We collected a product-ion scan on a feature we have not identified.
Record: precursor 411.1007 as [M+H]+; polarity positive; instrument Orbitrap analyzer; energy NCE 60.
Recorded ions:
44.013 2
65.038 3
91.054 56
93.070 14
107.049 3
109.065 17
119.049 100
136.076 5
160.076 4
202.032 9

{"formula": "C21H18N2O5S", "smiles": "COc1ccc(-c2ccc(C(=O)O)o2)c(NC(=S)NC(=O)c2ccccc2C)c1"}
